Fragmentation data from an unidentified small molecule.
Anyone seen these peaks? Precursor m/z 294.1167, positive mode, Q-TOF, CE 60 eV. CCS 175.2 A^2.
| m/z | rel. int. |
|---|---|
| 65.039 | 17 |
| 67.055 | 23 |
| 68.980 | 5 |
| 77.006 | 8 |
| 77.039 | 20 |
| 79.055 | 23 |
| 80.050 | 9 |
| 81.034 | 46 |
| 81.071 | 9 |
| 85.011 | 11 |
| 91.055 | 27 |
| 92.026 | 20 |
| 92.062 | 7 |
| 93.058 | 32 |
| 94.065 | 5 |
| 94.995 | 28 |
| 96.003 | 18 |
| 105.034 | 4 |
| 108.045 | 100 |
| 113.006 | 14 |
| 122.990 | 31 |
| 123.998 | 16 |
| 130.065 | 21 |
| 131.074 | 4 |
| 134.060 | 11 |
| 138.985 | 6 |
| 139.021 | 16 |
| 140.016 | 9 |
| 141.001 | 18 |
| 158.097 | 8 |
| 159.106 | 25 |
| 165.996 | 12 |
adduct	[M+H]+
precursor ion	C15H20NO3S+
formula	C15H19NO3S
groups	amide, benzene ring
smiles	CCS(=O)(=O)c1ccc(NC(=O)CC2C=CCC2)cc1
